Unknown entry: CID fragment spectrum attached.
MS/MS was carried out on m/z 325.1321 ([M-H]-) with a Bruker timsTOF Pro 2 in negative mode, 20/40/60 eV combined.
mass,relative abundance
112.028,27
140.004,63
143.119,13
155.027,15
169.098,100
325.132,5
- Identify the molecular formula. C16H23ClN2O3
- Annotated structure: CNC(=O)C(CC(C)C)NC(=O)Cc1ccc(OC)cc1Cl
